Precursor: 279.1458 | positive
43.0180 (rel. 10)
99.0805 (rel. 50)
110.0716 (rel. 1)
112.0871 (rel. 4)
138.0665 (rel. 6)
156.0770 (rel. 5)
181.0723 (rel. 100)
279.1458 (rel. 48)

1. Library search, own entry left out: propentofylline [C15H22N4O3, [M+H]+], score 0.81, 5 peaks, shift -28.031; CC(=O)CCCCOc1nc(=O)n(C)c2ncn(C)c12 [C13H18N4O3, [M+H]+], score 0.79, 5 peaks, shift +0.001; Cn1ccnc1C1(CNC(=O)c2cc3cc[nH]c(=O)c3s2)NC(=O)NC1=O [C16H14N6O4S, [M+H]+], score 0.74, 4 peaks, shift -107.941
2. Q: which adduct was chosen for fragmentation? [M+H]+
3. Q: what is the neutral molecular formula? C13H18N4O3
4. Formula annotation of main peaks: 181.0723 C7H9N4O2+, 99.0805 C6H11O+, 43.0180 C2H3O+
5. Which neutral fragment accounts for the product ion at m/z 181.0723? C6H10O
6. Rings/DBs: 7
7. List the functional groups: ketone; imidazole; pyrimidine
8. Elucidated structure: CC(=O)CCCCn1c(=O)c2c(ncn2C)n(C)c1=O
9. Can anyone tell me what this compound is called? pentoxifylline
10. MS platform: Orbitrap ID-X
11. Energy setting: NCE 20
